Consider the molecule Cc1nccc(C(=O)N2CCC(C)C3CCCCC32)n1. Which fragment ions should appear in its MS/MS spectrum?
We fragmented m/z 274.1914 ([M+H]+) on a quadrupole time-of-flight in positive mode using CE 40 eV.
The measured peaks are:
above 30% of base peak:
81.0706 [C6H9+]	93.0453 [C5H5N2+]	95.0609 [C5H7N2+]	95.0863 [C7H11+]
5-30%:
79.0549 [C6H7+]	110.0969 [C7H12N+]	121.0402 [C6H5N2O+]	138.0669 [C6H8N3O+]	150.0669 [C7H8N3O+]	152.1438 [C10H18N+]
below 5%:
77.0393 [C6H5+]	109.1016 [C8H13+]	120.0561 [C6H6N3+]
CCS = 161.8
